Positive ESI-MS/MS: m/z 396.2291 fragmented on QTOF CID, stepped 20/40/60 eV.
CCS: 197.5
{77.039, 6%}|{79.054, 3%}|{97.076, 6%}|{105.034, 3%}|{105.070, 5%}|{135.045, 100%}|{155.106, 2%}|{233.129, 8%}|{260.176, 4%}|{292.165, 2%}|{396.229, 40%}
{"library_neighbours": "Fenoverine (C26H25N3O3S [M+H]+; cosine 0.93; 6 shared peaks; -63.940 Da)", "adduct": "[M+H]+", "candidate_formulas": "C22H34ClNO3 (-2.3 ppm), C23H29N3O3 (+2.4 ppm), C18H29F4N3O2 (+5.7 ppm), C15H28F3N7O2 (-9.7 ppm); 53 CHNOPSFCl formulas within 10 ppm", "formula": "C23H29N3O3", "groups": "amide, tertiary amine, benzene ring, piperazine", "smiles": "CC(c1ccccc1)N(C)C(=O)CN1CCN(Cc2ccc3c(c2)OCO3)CC1"}
